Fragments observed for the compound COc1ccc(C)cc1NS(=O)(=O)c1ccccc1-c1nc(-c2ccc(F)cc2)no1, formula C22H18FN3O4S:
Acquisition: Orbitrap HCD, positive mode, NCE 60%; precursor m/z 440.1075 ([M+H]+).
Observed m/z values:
m/e | rel. int.
122.0595 | 100
137.0831 | 61
94.0646 | 7
135.0349 | 4
